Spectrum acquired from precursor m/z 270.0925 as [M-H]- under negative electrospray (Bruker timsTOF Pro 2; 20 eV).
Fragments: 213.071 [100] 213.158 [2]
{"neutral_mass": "271.0991", "formula": "C11H17N3O3S", "groups": "aniline nitrogen; sulfonamide; urea; benzene ring", "smiles": "CNC(=O)NC(C)c1ccccc1NS(C)(=O)=O", "name": "1-[1-(2-methanesulfonamidophenyl)ethyl]-3-methylurea"}
